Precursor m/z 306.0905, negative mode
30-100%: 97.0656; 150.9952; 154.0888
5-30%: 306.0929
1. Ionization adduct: [M-H]-
2. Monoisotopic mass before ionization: 307.0975
3. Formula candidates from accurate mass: C16H18ClNO3 (+0.8 ppm), C9H18ClN7OS (-1.4 ppm), C9H14F5N3O3 (+7.3 ppm); 46 CHNOPSFCl formulas within 10 ppm
4. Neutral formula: C16H18ClNO3
5. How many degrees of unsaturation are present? 8
6. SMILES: O=C(NCC1(CO)CCCC1)c1cc2cc(Cl)ccc2o1
7. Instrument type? Bruker timsTOF Pro 2
8. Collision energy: 20 eV
9. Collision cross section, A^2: 185.6
